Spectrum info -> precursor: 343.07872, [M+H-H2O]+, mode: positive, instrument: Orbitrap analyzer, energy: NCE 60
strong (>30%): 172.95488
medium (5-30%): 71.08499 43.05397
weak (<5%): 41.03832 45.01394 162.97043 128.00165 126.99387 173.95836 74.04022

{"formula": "C14H19BCl2N2O4", "class": "Benzenoids > Benzene and substituted derivatives > Benzoic acids and derivatives", "smiles": "Clc1ccc(Cl)c(C(=O)NCC(=O)NC(CC(C)C)B(O)O)c1", "name": "Ixazomib"}
